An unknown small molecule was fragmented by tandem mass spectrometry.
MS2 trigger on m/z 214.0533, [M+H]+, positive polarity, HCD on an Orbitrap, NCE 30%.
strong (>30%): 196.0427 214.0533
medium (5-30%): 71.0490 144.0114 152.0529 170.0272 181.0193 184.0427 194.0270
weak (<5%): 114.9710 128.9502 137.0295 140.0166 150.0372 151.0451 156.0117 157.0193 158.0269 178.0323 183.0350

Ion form [M+H]+; neutral M computed as 214.0533 - 1.0073 = 213.0460.
Filtering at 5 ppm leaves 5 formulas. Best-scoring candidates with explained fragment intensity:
C9H11NO3S +0.3 ppm, 99%
C7H5F2N5O -0.9 ppm, 71%
C7H13F2NS2 +1.3 ppm, 0%
C10H4FN5 +4.5 ppm, 5%
Fragment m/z 71.0490 (C4H7O+) is derivable from C9H11NO3S only; C7H5F2N5O lacks the atoms for it.
In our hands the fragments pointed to C9H11NO3S: +0.3 ppm, RDBE 5.
Peak-by-peak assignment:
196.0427 C9H10NO2S+, loss of water (H2O)
184.0427 C8H10NO2S+, loss of formaldehyde (CH2O)
181.0193 C8H7NO2S+, loss of CH5O
170.0272 C7H8NO2S+, loss of C2H4O
152.0529 C8H10NS+, loss of CH2O3
144.0114 C5H6NO2S+, loss of C4H6O
71.0490 C4H7O+, loss of C5H5NO2S
Explained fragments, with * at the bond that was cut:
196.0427 *C(=O)c1sc(C2CCCO2)nc1C
184.0427 *CCC(*)c1nc(C)c(C(=O)O)s1
181.0193 *C(=O)c1sc(C2CCCO2)nc1*
170.0272 *CC(*)c1nc(C)c(C(=O)O)s1
Confirmed: Cc1nc(C2CCCO2)sc1C(=O)O (C9H11NO3S).
